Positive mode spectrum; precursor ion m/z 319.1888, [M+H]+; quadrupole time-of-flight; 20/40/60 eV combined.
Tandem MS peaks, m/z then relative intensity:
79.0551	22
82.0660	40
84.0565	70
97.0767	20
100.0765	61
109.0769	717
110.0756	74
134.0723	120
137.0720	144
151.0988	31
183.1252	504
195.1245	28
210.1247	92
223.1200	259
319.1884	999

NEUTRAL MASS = 318.1804
CANDIDATE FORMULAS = C13H27N4O3P (-1.7 ppm), C15H22N6O2 (+3.5 ppm), C20H24F2O (+6.3 ppm); 24 CHNOPSFCl formulas within 10 ppm
FORMULA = C15H22N6O2
SMILES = COC1CC(c2nc(C)n[nH]2)N(C(=O)Cn2nc(C)cc2C)C1
